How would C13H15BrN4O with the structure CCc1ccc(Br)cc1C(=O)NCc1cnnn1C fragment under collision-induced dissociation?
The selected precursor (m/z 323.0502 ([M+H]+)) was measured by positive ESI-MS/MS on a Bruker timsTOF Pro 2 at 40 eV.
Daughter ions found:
intense: 84.0560 132.0570 210.9757 323.0510. moderate: 104.0621 111.0667 168.9649 192.9653. faint: 97.0637 103.0545 131.0489 182.9810.
